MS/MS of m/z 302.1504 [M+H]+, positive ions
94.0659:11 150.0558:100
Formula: C16H19N3O3
Smiles: Cc1cc(C)c(C(=O)NCc2noc3c2CCCC3)c(=O)[nH]1
Instrument: Bruker timsTOF Pro 2
Collision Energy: 40 eV
Ccs: 171.1
